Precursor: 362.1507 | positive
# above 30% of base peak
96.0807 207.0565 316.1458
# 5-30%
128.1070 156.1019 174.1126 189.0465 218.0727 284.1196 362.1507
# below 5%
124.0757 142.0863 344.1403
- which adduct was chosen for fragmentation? [M+H]+
- Formula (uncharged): C18H20FN3O4
- Losses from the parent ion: CH2O2 (formic acid (or H2O + CO)) to 316.1458
- Which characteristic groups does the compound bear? carboxylic acid; amide; methoxy; benzene ring; piperidine; pyrazole; aryl fluoride
- Write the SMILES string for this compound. COCC1(C(=O)O)CCN(C(=O)c2cc(-c3ccc(F)cc3)n[nH]2)CC1
- Which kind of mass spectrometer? Orbitrap ID-X
- Energy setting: NCE 30%
